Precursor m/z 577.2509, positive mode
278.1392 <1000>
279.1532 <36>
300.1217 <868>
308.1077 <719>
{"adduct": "[2M+Na]+", "formula": "C15H19NO4", "fragments": "300.1217 C15H19NNaO4+", "instrument": "Bruker timsTOF Pro 2", "collision_energy": "20 eV", "ccs": "227.7"}
